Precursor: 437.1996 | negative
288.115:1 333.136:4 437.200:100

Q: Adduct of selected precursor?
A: [M-H]-
Q: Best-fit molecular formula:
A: C24H27FN4O3
Q: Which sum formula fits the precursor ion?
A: C24H26FN4O3-
Q: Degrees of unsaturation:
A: 13
Q: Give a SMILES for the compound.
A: N1(CC(=O)NCCc2ccccc2)CCC2(CC1)NC(=O)N(Cc1ccc(F)cc1)C2=O
Q: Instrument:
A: Orbitrap ID-X
Q: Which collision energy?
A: 20% (normalized)
